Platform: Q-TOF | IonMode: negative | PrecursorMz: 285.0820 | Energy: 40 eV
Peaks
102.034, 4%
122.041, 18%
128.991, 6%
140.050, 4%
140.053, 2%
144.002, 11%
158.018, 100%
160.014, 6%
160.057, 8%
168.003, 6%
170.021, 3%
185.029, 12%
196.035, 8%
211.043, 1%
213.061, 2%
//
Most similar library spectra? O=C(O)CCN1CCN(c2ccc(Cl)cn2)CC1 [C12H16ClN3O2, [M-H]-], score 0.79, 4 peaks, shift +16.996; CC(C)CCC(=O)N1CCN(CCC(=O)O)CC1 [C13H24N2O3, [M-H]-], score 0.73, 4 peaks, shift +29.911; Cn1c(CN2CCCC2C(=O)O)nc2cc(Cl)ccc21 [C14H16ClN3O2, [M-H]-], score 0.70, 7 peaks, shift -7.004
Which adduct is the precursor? [M-H]-
Exact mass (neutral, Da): 286.0884
Possible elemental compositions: C11H21ClFO3P (-2.8 ppm), C13H16ClFN2O2 (+2.9 ppm), C12H21Cl2FO2 (-3.5 ppm), C19H11FN2 (-4.7 ppm), C10H14N4O6 (-7.2 ppm); 38 CHNOPSFCl formulas within 10 ppm
Neutral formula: C13H16ClFN2O2
What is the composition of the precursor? C13H15ClFN2O2-
2D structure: CC(O)C(=O)NC1CCN(c2ccc(Cl)c(F)c2)C1
